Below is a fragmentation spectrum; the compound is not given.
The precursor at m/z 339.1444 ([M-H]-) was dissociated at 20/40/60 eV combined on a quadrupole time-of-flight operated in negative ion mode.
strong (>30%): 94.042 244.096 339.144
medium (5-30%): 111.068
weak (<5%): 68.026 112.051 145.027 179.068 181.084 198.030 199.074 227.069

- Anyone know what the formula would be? C16H19F3N4O
- Structure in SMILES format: CCC(Cc1ccc(C(F)(F)F)cc1)C(=O)NC(C)c1nc[nH]n1
- Compound: N-[1-(1H-1,2,4-triazol-3-yl)ethyl]-2-{[4-(trifluoromethyl)phenyl]methyl}butanamide
